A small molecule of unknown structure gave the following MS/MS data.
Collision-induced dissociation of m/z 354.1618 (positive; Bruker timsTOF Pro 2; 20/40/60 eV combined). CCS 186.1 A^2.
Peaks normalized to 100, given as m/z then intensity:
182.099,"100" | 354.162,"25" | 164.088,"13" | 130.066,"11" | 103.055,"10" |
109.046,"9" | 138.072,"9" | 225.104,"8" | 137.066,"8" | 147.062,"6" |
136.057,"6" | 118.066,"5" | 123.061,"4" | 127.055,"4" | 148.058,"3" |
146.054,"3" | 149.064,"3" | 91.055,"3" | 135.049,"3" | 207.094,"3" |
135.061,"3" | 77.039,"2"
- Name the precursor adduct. [M+H]+
- Which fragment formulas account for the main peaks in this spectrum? 225.104 C11H14FN2O2+, 182.099 C10H13FNO+, 164.088 C10H11FN+, 138.072 C8H9FN+, 109.046 C7H6F+
- To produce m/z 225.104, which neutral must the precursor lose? C9H7N
- Which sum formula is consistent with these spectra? C20H20FN3O2
- Total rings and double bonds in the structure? 12
- SMILES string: CC(NC(=O)N1CCOC(c2cccc(F)c2)C1)c1cccc(C#N)c1
